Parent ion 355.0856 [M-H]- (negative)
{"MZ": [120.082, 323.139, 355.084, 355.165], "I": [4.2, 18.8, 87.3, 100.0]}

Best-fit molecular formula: C19H17ClN2O3. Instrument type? Orbitrap ID-X. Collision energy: NCE 20.
